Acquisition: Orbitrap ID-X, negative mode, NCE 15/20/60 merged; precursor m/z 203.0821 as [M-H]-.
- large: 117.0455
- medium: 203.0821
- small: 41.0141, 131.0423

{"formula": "C11H12N2O2", "rdbe": "7", "smiles": "CC(Cn1cnc2ccccc21)C(=O)O"}
